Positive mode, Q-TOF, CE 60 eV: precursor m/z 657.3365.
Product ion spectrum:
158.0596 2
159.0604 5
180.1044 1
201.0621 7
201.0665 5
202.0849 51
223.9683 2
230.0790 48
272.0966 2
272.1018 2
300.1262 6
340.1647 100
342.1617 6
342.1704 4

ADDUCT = [2M+Na]+
FORMULA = C17H23N3O3
PRECURSOR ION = C34H46N6NaO6+
FRAGMENTS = 202.0849 C10H13NNaO2+
SMILES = CCc1cc(C)c(C(=O)NC(C)c2nc(C3CCCC3)no2)o1
